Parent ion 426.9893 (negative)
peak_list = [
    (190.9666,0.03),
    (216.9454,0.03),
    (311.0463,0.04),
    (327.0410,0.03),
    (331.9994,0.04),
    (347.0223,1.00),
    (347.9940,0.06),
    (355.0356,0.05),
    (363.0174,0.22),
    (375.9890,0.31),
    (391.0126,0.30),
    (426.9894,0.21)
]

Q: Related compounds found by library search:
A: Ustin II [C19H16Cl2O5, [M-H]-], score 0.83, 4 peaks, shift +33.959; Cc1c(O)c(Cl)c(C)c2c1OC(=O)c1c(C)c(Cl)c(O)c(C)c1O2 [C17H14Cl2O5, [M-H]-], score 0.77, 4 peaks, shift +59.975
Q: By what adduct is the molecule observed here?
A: [M-H]-
Q: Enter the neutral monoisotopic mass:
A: 427.9985
Q: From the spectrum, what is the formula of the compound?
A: C19H15Cl3O5
Q: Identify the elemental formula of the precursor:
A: C19H14Cl3O5-
Q: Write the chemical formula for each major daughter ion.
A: 391.0126 C19H13Cl2O5-, 375.9890 C18H10Cl2O5-, 363.0174 C18H13Cl2O4-, 347.9940 C17H10Cl2O4-, 347.0223 C18H13Cl2O3-
Q: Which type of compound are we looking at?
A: Phenylpropanoids and polyketides > Depsides and depsidones
Q: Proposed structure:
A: CC=C(C)c1c(Cl)c(O)c(C)c2c1Oc1c(Cl)c(O)c(Cl)c(C)c1C(=O)O2
Q: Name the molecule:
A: Ustin
Q: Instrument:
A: Orbitrap ID-X
Q: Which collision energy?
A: NCE 30%
